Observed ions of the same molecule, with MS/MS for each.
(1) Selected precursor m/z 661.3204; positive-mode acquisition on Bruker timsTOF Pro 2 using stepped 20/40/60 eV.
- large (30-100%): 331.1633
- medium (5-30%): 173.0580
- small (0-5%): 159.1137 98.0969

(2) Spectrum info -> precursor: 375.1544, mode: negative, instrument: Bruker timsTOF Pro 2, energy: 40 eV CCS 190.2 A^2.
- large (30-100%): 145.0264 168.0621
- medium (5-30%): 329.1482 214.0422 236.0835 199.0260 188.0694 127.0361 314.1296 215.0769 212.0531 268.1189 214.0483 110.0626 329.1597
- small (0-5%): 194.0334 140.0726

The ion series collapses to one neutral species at 330.1566 from 661.3204 as [2M+H]+; 330.1562 from 375.1544 as [M+HCOO]-.
- Molecular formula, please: C16H21F3N2O2
- Peak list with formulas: from the [2M+H]+ precursor, 331.1633 C16H22F3N2O2+; 159.1137 C7H15N2O2+
- What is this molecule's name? 3-[(1r,4r)-4-hydroxycyclohexyl]-1-[(1R)-1-[4-(trifluoromethyl)phenyl]ethyl]urea
- Give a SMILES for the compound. CC(NC(=O)NC1CCC(O)CC1)c1ccc(C(F)(F)F)cc1
